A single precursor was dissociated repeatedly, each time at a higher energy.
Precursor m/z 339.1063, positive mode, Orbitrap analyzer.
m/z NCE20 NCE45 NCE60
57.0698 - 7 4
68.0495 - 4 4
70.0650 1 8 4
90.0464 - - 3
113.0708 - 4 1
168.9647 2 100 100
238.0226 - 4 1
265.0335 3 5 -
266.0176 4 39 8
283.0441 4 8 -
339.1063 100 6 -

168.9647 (C7H6Br+) becomes the base peak at high energy, while 339.1063 (C16H24BrN2O+) holds that role at low energy.
Adduct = [M+H]+
Fragments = 266.0176 C12H13BrNO+; 168.9647 C7H6Br+
Formula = C16H23BrN2O
Smiles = CC(C)(C)NC(=O)C1CCN(Cc2ccccc2Br)C1
